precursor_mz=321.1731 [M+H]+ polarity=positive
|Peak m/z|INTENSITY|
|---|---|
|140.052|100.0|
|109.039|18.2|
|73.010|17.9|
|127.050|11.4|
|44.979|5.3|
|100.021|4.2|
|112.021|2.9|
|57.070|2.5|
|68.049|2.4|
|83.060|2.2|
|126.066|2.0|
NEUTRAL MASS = 320.1671
CANDIDATE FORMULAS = C17H25N2O2P (+1.4 ppm), C14H26FN2O3P (-2.1 ppm), C16H24N4OS (-3.9 ppm), C17H30Cl2O (-4.8 ppm); 16 CHNOPSFCl formulas within 5 ppm
FORMULA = C16H24N4OS
DIAGNOSTIC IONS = 57.070 = butyl cation
GROUPS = amide; pyrazole; thiazole
SMILES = c1(C(=O)NC(C)(C)c2nc(C)cs2)cc(C)n(C(C)(C)C)n1
NAME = 1-tert-butyl-5-methyl-N-[2-(4-methyl-1,3-thiazol-2-yl)propan-2-yl]-1H-pyrazole-3-carboxamide
INSTRUMENT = Orbitrap ID-X
COLLISION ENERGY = 60% (normalized)
